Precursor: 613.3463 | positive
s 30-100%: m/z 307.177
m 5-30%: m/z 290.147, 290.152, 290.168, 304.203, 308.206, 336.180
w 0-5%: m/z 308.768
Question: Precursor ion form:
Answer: [2M+H]+
Question: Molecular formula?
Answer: C15H22N4O3
Question: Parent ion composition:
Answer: C30H45N8O6+
Question: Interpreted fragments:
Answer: 307.177 C15H23N4O3+
Question: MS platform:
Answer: Bruker timsTOF Pro 2
Question: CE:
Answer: 20 eV
Question: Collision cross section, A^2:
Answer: 241.8
